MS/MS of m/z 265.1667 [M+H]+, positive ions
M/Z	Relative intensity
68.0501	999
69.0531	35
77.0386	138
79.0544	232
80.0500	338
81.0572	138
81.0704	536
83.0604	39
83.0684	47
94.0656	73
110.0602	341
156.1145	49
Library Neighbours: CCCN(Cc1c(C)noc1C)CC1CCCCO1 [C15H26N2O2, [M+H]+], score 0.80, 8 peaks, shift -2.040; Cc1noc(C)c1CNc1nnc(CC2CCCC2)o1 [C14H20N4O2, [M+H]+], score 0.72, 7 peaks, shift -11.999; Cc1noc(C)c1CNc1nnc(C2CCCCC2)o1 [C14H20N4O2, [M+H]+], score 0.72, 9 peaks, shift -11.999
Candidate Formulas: C13H20N4O2 (+3.0 ppm), C12H25ClN2O2 (-3.9 ppm), C12H24O6 (+8.1 ppm), C10H24N4O2S (-9.7 ppm); 8 CHNOPSFCl formulas within 10 ppm
Formula: C13H20N4O2
Fragments: 156.1145 C7H14N3O+, 110.0602 C6H8NO+, 94.0656 C6H8N+, 83.0604 C4H7N2+, 80.0500 C5H6N+, 68.0501 C4H6N+
Smiles: c1(NCc2c(C)noc2C)nnc(CCC(C)C)o1
Instrument: Bruker timsTOF Pro 2
Collision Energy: 60 eV
Ccs: 167.4
